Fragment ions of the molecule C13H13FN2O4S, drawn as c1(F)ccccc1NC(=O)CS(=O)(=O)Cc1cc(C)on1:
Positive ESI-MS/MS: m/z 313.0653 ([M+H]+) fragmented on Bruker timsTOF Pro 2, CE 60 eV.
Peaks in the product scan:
> (74.017,141)
> (82.030,308)
> (92.050,937)
> (96.045,999)
> (97.053,616)
> (104.050,362)
> (106.067,124)
> (107.031,145)
> (109.045,402)
> (110.054,152)
> (112.056,693)
> (135.048,262)
CCS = 164.2
